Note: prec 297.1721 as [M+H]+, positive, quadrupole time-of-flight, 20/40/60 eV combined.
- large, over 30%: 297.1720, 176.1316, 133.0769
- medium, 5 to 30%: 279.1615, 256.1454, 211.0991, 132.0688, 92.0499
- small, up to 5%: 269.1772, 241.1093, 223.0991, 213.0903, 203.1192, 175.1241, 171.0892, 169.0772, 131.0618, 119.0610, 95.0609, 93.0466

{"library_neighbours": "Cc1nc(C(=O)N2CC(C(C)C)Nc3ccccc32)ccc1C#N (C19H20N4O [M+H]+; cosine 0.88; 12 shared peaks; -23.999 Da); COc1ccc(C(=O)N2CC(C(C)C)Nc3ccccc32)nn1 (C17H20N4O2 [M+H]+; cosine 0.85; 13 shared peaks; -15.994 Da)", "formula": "C17H20N4O", "precursor_ion": "C17H21N4O+", "neutral_losses": "H2O (water) to 279.1615", "groups": "amide, aniline nitrogen, benzene ring, pyrimidine", "smiles": "Cc1nccc(C(=O)N2CC(C(C)C)Nc3ccccc32)n1"}
